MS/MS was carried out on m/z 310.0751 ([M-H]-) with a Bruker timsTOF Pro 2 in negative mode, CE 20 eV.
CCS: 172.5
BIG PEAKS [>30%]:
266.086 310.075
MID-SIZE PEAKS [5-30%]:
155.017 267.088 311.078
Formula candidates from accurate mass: C12H19F2NO2S2 (-0.5 ppm), C17H14ClN3O (-0.5 ppm), C7H12ClF2N9O (+0.8 ppm), C14H17NO5S (-1.2 ppm), C12H16F3NO3S (+6.7 ppm); 53 CHNOPSFCl formulas within 10 ppm. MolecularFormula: C14H17NO5S. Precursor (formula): C14H16NO5S-. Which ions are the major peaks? 266.086 C13H16NO3S-, 155.017 C7H7O2S-. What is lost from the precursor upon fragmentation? CO2 (carbon dioxide) to 266.086. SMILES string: CS(=O)(=O)c1cccc(C(=O)N2CCCC(C(=O)O)C2)c1.
